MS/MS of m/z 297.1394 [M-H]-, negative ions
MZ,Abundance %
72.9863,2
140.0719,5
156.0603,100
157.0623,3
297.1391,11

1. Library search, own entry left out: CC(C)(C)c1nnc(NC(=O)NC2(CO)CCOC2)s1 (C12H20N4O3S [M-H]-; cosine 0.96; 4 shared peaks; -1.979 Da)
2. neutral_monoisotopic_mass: 298.1463
3. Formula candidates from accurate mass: C13H22N4O2S (+1.1 ppm), C20H23Cl (-7.2 ppm), C11H21F3N4S (+9.3 ppm); 25 CHNOPSFCl formulas within 10 ppm
4. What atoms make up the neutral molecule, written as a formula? C13H22N4O2S
5. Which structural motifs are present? alcohol, urea
6. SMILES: CCCCc1nnc(NC(=O)NC2(CO)CCCC2)s1
7. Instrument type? Bruker timsTOF Pro 2
8. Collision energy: 20 eV
9. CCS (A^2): 189.1
